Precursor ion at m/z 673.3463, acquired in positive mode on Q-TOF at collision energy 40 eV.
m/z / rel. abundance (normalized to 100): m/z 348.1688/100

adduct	[2M+Na]+
formula	C19H23N3O2
